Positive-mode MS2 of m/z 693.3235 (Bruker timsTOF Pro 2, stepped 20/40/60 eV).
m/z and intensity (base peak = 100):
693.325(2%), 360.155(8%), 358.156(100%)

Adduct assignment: [2M+Na]+
Anyone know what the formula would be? C17H25N3O2S
Formula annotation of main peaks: 358.156 C17H25N3NaO2S+
Structural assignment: CCCC1CC1NC(=O)N1CCCN(C(=O)c2cccs2)CC1
